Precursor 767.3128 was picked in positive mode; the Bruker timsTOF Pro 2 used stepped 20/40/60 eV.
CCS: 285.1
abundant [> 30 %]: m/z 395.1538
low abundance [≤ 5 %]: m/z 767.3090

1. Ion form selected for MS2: [2M+Na]+
2. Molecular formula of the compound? C19H24N4O2S
